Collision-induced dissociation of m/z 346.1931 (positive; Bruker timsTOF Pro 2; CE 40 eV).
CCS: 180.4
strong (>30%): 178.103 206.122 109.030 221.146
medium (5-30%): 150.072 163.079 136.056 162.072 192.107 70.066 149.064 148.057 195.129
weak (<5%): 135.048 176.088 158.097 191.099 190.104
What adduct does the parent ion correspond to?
[M+H]+
Formula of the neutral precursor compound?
C19H24FN3O2
Best-matching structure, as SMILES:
c1coc(C(=O)NC(C)c2cc(F)ccc2N2CCN(C)CC2)c1C
